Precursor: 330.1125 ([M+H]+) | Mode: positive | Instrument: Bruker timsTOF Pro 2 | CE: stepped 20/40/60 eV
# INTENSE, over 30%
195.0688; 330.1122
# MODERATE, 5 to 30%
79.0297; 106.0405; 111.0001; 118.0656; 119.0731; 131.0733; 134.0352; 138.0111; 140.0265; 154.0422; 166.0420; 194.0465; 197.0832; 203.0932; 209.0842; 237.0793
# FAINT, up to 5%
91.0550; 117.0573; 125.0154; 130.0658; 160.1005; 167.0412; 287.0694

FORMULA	C16H16ClN5O
SMILES	N#Cc1nccn1CC(=O)N1CCN(c2cccc(Cl)c2)CC1
